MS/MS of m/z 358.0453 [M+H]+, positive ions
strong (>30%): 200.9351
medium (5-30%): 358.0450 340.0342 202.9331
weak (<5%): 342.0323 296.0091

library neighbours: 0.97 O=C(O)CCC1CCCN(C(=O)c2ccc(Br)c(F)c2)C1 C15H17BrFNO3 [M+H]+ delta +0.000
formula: C15H17BrFNO3
precursor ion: C15H18BrFNO3+
fragments: 340.0342 C15H16BrFNO2+; 296.0091 C13H12BrFNO+; 200.9351 C7H3BrFO+
smiles: O=C(O)CCC1CCCN(C(=O)c2cc(F)ccc2Br)C1
instrument: Bruker timsTOF Pro 2
collision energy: 20 eV
ccs: 165.4
